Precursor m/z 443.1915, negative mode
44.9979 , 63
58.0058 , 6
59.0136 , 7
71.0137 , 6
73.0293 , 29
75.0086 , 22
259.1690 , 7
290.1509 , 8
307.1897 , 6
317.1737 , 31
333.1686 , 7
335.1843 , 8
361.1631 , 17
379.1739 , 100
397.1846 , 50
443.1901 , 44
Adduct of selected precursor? [M+HCOO]-. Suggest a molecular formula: C20H30O8. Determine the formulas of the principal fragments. 397.1846 C20H29O8-; 379.1739 C20H27O7-; 44.9979 CHO2-. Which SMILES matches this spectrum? CC1=C2CC3OC(=O)C(O)C4(O)C(C)C(O)C(O)C(C2(C)C(O)C(O)C1)C34C. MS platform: Orbitrap ID-X, MSn scans merged into one pseudo-MS2. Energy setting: NCE 20/30/40/60 merged.
